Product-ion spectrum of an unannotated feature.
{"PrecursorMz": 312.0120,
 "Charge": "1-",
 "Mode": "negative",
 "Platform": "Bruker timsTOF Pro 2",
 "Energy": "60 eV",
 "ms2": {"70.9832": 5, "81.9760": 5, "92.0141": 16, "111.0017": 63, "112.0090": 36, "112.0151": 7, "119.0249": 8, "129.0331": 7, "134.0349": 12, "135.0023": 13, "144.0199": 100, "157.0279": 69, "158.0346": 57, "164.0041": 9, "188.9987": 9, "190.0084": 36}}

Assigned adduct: [M-H]-. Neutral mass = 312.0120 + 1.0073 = 313.0193 Da.
formula_candidates=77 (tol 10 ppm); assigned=C11H11N3O4S2; error=+0.6 ppm; rdbe=8
Assigned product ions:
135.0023 C6H3N2S-, loss of C5H7NO4S
111.0017 C4H3N2S-, loss of C7H7NO4S
81.9760 C3NS-, loss of C8H10N2O4S
Verdict: COCc1nc(C(=O)NCc2nc(C(=O)O)cs2)cs1 (formula C11H11N3O4S2).
